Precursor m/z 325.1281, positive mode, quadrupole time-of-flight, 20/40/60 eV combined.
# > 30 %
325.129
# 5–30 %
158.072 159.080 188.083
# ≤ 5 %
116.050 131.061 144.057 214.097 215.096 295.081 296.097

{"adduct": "[M+H]+", "formula": "C15H15F3N4O", "groups": "amide, pyridine, pyrazole, trifluoromethyl", "smiles": "CN(C(=O)c1cncc(-c2cnn(C)c2)c1)C1(C(F)(F)F)CC1"}
